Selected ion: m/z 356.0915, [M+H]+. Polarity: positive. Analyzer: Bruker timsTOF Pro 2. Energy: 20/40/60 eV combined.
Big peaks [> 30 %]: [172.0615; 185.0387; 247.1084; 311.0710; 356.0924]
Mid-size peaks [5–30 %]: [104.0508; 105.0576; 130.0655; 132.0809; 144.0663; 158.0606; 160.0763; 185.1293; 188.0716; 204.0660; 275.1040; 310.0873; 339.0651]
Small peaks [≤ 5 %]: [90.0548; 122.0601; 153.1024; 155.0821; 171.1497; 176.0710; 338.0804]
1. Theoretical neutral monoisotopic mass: 355.0838
2. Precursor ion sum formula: C14H18N3O6S+
3. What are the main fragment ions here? 311.0710 C13H15N2O5S+, 247.1084 C13H15N2O3+, 185.0387 C7H9N2O2S+, 172.0615 C7H10NO4+, 158.0606 C10H8NO+
4. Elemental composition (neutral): C14H17N3O6S
5. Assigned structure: CN(CC(=O)O)C(=O)C1CC(=O)N(c2cccc(S(N)(=O)=O)c2)C1
6. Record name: 2-{N-methyl-1-[5-oxo-1-(3-sulfamoylphenyl)pyrrolidin-3-yl]formamido}acetic acid
